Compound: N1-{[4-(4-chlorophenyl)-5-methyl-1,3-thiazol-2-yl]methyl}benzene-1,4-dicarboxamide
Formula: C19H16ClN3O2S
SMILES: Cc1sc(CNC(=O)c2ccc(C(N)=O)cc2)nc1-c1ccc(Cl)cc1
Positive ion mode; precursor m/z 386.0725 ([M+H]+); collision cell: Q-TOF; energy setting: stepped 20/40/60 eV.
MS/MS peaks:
m/z 222.014:100% 148.040:98% 181.996:77% 386.073:72% 103.018:48% 120.045:18% 180.988:12% 187.045:10% 147.027:8% 75.023:7%.
Ion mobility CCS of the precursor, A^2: 199.1
